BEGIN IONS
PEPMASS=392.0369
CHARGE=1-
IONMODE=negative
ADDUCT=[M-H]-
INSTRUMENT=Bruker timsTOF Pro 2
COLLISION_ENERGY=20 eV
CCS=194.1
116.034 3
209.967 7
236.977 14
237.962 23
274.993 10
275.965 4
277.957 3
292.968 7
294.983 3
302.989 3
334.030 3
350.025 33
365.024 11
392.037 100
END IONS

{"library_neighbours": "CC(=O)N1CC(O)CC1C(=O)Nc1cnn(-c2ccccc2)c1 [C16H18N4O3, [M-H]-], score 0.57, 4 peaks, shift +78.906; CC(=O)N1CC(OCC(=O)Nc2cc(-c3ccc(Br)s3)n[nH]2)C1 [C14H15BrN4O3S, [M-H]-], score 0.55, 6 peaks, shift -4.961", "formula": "C15H16BrN5O3", "precursor_ion": "C15H15BrN5O3-", "fragments": "365.024 C14H14BrN4O3-, 350.025 C13H13BrN5O2-, 236.977 C8H6BrN4-", "name": "2-[(1-acetylazetidin-3-yl)oxy]-N-[5-bromo-2-(1H-1,2,4-triazol-1-yl)phenyl]acetamide", "smiles": "CC(=O)N1CC(OCC(=O)Nc2cc(Br)ccc2-n2cncn2)C1"}
